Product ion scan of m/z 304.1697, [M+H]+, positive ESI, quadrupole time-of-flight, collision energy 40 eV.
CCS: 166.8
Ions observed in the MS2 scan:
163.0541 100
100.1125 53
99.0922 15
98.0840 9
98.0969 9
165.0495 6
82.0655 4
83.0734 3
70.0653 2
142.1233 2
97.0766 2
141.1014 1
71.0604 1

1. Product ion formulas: 100.1125 C6H14N+; 99.0922 C5H11N2+; 98.0840 C5H10N2+
2. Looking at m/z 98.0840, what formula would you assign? C5H10N2+
3. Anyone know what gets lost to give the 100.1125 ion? C7H12N2O3S
4. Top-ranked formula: C13H25N3O3S
5. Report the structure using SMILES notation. CC(=O)N1CCCN(S(=O)(=O)N2CCC(C)CC2)CC1
6. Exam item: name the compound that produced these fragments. 1-{4-[(4-methylpiperidin-1-yl)sulfonyl]-1,4-diazepan-1-yl}ethan-1-one
